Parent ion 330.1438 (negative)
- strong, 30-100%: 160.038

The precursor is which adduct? [M-H]-
MolecularFormula: C15H20F3N3O2
Which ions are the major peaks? 160.038 C7H5F3N-
Predicted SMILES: C(F)(F)(F)c1ccc(C(=O)NCCN2CCOCC2C)c(C)n1
MS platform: Bruker timsTOF Pro 2
Energy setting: 40 eV
CCS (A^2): 179.0
